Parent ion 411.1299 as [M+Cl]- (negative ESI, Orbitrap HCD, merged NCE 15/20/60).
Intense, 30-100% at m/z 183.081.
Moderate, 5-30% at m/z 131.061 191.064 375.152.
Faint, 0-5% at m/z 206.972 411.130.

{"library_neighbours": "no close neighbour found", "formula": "C23H24N2OS", "smiles": "Cc1ccccc1NC(S)=NCCOc1ccccc1Cc1ccccc1"}
